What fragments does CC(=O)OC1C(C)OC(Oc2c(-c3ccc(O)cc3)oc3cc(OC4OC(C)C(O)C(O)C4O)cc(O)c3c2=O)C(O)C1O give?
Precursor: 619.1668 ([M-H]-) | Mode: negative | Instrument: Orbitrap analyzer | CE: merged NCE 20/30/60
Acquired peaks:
<peaks>
169.0654	5%
185.0603	4%
187.0401	3%
213.0552	6%
227.0345	6%
255.0288	51% (C14H7O5-)
257.0443	4% (C14H9O5-)
283.0236	100% (C15H7O6-)
284.0308	3% (C15H8O6-)
285.0391	71% (C15H9O6-)
430.0896	21% (C21H18O10-)
431.0970	31% (C21H19O10-)
619.1672	6% (C29H31O15-)
</peaks>
